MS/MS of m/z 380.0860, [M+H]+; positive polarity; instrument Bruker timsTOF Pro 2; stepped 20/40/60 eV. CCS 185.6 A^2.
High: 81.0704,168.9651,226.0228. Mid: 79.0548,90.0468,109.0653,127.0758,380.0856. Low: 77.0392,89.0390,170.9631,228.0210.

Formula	C18H22BrNO3
Smiles	O=C(O)C1CCC(C(=O)N(Cc2cccc(Br)c2)C2CC2)CC1
